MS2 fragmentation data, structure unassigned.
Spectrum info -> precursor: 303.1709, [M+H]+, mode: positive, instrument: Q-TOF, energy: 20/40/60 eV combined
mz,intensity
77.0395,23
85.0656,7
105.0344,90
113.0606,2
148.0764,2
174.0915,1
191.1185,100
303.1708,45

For [M+H]+ the neutral molecule weighs 303.1709 - 1.0073 = 302.1636.
Searched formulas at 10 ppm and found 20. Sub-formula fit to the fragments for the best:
C10H22N8OS -0.3 ppm, 99%
C17H22N2O3 +1.9 ppm, 100%
C15H27O4P -3.5 ppm, 59%
C11H23N6O2P +5.3 ppm, 100%
C10H19FN8O2 +7.0 ppm, 100%
Candidate C17H22N2O3 preferred (+1.9 ppm, RDBE 8); candidates such as C11H23N6O2P achieve the same coverage only with more heteroatom kinds.
Candidate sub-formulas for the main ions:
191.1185 C11H15N2O+, loss of C6H8O2
105.0344 C7H5O+, loss of C10H18N2O2; benzoyl
85.0656 C5H9O+, loss of C12H14N2O2
77.0395 C6H5+, loss of C11H18N2O3; phenyl
Fragments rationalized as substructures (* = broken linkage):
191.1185 *N1CCN(C(=O)c2ccccc2)CC1
105.0344 *C(=O)c1ccccc1
85.0656 *C1CCOCC1
77.0395 *c1ccccc1
Match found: C17H22N2O3 / O=C(c1ccccc1)N1CCN(C(=O)C2CCOCC2)CC1
